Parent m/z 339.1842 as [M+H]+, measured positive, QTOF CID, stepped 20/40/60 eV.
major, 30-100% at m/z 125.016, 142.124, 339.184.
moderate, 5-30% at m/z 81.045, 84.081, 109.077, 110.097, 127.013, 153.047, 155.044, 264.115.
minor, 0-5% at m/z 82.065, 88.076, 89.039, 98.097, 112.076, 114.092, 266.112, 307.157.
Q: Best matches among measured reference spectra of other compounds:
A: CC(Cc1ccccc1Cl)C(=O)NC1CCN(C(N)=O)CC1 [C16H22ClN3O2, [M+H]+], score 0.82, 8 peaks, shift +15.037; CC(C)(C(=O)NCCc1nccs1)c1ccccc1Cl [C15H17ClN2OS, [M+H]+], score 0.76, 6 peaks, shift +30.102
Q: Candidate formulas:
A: C13H24F2N4O4 (+1.1 ppm), C18H27ClN2O2 (+2.4 ppm), C13H25ClF2N6 (-8.3 ppm); 39 CHNOPSFCl formulas within 10 ppm
Q: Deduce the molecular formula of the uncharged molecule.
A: C18H27ClN2O2
Q: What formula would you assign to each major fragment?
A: 142.124 C8H16NO+, 125.016 C7H6Cl+, 109.077 C6H9N2+
Q: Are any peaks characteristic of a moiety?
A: 125.016 = chlorobenzyl, 84.081 = tetrahydropyridinium (piperidine type)
Q: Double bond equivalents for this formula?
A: 6
Q: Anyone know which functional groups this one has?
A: amide, methoxy, tertiary amine, benzene ring, piperidine, aryl chloride
Q: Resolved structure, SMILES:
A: C(C)(C)(C(=O)NC1CCCN(CCOC)C1)c1ccccc1Cl
